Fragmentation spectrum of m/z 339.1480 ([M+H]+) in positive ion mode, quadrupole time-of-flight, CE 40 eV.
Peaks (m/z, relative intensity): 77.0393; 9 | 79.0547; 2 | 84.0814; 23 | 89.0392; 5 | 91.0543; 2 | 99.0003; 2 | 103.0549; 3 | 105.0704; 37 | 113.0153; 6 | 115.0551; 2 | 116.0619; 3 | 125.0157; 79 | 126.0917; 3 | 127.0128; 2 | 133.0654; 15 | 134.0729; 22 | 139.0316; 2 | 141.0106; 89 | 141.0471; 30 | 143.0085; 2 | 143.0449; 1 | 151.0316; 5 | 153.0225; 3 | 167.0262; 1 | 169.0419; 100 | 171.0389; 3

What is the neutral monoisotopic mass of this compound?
338.1397
Signature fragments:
125.0157 = chlorobenzyl; 77.0393 = phenyl
Formula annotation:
C17H23ClN2O3
Structure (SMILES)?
CCOc1cc(Cl)ccc1CNC(=O)C1(C)CCN(C(C)=O)C1
